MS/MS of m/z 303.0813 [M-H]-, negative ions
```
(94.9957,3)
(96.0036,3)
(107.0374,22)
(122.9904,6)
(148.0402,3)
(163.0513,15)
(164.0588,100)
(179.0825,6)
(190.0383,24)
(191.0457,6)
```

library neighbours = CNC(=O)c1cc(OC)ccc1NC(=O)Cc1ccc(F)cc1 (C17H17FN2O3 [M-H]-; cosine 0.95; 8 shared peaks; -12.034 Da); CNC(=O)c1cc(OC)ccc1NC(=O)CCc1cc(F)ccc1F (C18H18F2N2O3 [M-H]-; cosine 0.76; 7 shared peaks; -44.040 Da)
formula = C15H16N2O3S
smiles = s1cccc1CC(=O)Nc1ccc(OC)cc1C(=O)NC
instrument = Bruker timsTOF Pro 2
collision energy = 40 eV
ccs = 173.3
